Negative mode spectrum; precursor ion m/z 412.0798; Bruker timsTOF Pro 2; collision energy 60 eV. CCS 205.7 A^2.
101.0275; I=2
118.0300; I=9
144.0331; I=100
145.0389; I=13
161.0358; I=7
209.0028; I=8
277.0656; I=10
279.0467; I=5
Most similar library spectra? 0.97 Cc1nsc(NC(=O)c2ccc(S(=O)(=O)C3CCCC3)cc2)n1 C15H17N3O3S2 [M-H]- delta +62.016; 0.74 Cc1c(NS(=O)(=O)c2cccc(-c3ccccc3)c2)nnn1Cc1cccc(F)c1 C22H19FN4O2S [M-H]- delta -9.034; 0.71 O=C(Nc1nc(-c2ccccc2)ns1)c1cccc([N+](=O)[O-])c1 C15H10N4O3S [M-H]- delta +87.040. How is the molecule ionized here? [M-H]-. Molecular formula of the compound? C20H19N3O3S2. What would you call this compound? 4-(cyclopentanesulfonyl)-N-(3-phenyl-1,2,4-thiadiazol-5-yl)benzamide. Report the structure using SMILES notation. O=C(Nc1nc(-c2ccccc2)ns1)c1ccc(S(=O)(=O)C2CCCC2)cc1.
